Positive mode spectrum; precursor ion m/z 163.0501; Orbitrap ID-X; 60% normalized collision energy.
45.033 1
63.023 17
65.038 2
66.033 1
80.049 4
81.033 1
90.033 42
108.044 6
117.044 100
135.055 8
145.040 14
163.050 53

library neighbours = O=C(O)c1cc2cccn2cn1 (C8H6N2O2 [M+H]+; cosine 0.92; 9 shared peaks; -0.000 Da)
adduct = [M+H]+
neutral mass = 162.0429
formula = C8H6N2O2
neutral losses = H2O (water) to 145.040; CO (carbon monoxide) to 135.055; CH2O2 (formic acid (or H2O + CO)) to 117.044
smiles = O=C(O)c1c[nH]c2cccnc12
